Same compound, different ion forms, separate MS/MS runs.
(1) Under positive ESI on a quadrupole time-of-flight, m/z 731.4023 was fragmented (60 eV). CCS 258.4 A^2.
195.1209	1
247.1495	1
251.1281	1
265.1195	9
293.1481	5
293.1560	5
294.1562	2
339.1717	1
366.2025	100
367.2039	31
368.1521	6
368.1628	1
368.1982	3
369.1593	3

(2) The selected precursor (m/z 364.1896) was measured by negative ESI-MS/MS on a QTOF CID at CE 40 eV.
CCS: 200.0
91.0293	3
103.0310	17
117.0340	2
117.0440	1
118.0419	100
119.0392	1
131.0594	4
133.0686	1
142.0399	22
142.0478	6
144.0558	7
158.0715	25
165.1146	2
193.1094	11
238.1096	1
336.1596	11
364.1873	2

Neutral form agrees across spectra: 365.1975 from 731.4023 as [2M+H]+; 365.1969 from 364.1896 as [M-H]-.
FORMULA	C19H23N7O
FRAGMENTS	from the [M-H]- precursor, 336.1596 C17H18N7O-; 158.0715 C9H8N3-; 142.0399 C8H4N3-; 118.0419 C6H4N3-; 103.0310 C6H3N2-
SMILES	Cc1nc(C(=O)N(C)C)nc(N2CCC(Nc3ccnc(C#N)c3)C2)c1C
